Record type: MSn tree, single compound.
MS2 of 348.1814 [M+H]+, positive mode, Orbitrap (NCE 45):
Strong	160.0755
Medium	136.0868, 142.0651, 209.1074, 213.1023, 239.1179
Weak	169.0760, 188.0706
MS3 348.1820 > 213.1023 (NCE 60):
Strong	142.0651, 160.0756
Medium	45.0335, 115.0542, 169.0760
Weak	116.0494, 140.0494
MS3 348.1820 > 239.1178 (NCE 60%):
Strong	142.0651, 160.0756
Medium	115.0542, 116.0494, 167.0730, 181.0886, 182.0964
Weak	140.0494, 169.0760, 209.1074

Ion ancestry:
C20H22N5O+ -(C7H9N3)-> C13H13N2O+
C20H22N5O+ -(C5H7N3)-> C15H15N2O+
Formula: C20H21N5O
Smiles: Cc1ccc2nc(C(=O)N3CCN(c4ccnc(C)n4)CC3)ccc2c1
